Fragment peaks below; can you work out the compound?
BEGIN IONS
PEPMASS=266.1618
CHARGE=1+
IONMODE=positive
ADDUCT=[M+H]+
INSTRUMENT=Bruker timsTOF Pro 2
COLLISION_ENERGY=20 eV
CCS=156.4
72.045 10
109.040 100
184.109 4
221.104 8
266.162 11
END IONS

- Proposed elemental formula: C12H19N5O2
- SMILES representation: CN(C)C(=O)N1CCN(C(=O)c2cnn(C)c2)CC1
